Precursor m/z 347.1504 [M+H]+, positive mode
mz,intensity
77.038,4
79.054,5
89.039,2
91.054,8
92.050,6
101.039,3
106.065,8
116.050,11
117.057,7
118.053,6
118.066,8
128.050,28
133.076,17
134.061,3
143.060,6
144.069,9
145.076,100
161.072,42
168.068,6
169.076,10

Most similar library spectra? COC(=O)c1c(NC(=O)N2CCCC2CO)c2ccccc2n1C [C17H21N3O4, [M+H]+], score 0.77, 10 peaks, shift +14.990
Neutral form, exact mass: 346.1430
Which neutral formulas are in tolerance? C20H18N4O2 (+0.4 ppm), C12H19F5N4O2 (+0.9 ppm), C20H26OS2 (+1.8 ppm), C18H23N2O3P (-4.3 ppm); 69 CHNOPSFCl formulas within 10 ppm
Give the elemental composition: C20H18N4O2
Peak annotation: 161.072 C9H9N2O+; 145.076 C9H9N2+; 128.050 C9H6N+
Sum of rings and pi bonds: 14
Give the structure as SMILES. Cc1[nH]c(=O)c(C#N)c(C)c1CCC(=O)Nc1cccc2cccnc12
Name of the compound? 3-(5-cyano-2,4-dimethyl-6-oxo-1,6-dihydropyridin-3-yl)-N-(quinolin-8-yl)propanamide
Instrument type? Bruker timsTOF Pro 2
Collision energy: 60 eV
Collision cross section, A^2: 174.3
